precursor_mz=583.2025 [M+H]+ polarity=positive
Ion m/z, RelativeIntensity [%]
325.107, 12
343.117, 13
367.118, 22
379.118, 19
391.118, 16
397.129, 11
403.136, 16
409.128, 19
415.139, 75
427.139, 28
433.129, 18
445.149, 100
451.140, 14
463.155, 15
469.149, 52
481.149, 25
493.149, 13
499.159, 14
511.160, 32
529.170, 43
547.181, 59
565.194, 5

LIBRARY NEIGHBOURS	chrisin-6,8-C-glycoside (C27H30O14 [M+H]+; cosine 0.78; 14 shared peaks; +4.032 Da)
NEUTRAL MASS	582.1949
CANDIDATE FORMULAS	C27H34O14 (+0.6 ppm), C21H31Cl2F3N10O2 (-1.4 ppm), C27H34ClF2N4O4P (-3.8 ppm); 353 CHNOPSFCl formulas within 5 ppm
FORMULA	C27H34O14
SMILES	O=C(CCc1ccccc1)c1c(O)c(C2OC(CO)C(O)C(O)C2O)c(O)c(C2OC(CO)C(O)C(O)C2O)c1O
INSTRUMENT	Orbitrap ID-X
COLLISION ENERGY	NCE 15
